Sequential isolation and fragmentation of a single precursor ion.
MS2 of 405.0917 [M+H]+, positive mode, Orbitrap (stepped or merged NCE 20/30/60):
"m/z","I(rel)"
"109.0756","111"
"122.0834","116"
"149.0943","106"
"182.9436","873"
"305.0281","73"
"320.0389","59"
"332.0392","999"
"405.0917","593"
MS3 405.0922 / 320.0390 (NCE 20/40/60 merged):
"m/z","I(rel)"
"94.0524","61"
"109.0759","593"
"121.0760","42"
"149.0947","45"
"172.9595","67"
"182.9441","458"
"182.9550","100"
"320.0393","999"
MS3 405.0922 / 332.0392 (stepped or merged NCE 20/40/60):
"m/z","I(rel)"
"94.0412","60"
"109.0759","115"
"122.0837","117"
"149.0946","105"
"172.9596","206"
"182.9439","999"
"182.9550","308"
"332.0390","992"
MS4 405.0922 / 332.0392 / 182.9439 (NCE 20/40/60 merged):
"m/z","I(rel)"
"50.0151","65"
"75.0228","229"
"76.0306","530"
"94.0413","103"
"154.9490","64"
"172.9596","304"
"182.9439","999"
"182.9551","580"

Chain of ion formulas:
C18H22BrN4O2+, minus C4H7NO gives C14H15BrN3O+
C18H22BrN4O2+, minus C3H7NO gives C15H15BrN3O+, minus C8H11N3 gives C7H4BrO+
{"formula": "C18H21BrN4O2", "smiles": "O=C(c1cccc(Br)c1)N1CCc2nc(CNC(=O)CC)n(C)c2C1", "name": "N-{[5-(3-BROMOBENZOYL)-3-METHYL-3H,4H,5H,6H,7H-IMIDAZO[4,5-C]PYRIDIN-2-YL]METHYL}PROPANAMIDE"}
